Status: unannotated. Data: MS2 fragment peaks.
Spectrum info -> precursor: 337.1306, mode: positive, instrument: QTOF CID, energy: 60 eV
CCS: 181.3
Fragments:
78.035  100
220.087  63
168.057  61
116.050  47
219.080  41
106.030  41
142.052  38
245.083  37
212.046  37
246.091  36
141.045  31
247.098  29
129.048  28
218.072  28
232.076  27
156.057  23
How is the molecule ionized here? [M+H]+
Molecular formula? C18H16N4O3
Inferred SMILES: CCOC(=O)c1ccn(-c2ccccc2NC(=O)c2ccncc2)n1
